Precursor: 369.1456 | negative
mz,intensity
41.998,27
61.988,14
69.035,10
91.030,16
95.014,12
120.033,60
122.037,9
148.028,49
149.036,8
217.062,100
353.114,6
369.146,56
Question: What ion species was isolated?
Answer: [M-H]-
Question: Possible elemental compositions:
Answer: C20H22N2O5 (0.0 ppm), C20H28ClFOS (-1.3 ppm), C21H23FN2OS (+3.7 ppm), C23H21F3O (-4.3 ppm), C17H29ClF2O2S (-4.3 ppm); 43 CHNOPSFCl formulas within 5 ppm
Question: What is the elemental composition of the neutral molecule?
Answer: C20H22N2O5
Question: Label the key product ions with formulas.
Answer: 217.062 C11H9N2O3-; 69.035 C4H5O-; 41.998 CNO-
Question: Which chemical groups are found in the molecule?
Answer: amide; lactam; methoxy; benzene ring
Question: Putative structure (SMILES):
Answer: COc1cc(OC)cc(C(=O)Nc2ccc(N3CCCC3=O)c(OC)c2)c1
Question: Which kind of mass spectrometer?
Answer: Orbitrap ID-X, MSn scans merged into one pseudo-MS2
Question: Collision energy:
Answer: stepped or merged NCE 20/40/45/60
